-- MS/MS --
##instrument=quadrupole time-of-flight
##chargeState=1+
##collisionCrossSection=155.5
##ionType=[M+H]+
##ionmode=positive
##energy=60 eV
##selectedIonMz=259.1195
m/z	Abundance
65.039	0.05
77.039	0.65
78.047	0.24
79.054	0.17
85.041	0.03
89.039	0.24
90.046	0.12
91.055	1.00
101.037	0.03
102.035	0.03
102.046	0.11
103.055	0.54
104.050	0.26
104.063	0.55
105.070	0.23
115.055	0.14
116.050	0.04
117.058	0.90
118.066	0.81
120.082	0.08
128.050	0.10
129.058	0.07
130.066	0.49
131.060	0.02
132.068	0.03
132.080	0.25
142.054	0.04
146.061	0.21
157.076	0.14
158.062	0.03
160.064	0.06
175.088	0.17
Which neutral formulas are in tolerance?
C13H14N4O2 (+2.1 ppm), C10H15FN4O3 (-2.3 ppm), C12H19ClN2O2 (-5.0 ppm), C7H16F2N4O4 (-6.7 ppm), C8H14F4N4O (+7.2 ppm); 17 CHNOPSFCl formulas within 10 ppm
Molecular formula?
C13H14N4O2
Deduced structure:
Cc1noc(CNc2ccc3c(c2)C(=O)NCC3)n1
